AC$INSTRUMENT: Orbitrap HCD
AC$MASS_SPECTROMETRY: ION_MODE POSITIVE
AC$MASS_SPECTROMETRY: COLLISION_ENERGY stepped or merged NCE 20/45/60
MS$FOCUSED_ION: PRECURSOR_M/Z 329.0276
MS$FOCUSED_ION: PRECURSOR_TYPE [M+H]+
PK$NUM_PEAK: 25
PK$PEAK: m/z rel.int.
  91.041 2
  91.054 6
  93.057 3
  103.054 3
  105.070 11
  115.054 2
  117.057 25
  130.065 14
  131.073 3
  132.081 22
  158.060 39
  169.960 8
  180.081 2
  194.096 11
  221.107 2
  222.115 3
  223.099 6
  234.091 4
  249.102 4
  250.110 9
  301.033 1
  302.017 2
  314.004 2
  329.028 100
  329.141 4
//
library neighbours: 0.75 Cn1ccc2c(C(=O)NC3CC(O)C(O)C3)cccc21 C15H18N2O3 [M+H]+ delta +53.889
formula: C16H13BrN2O
rdbe: 11
smiles: Cc1ccc(C2C=NN(c3ccc(Br)cc3)C2=O)cc1
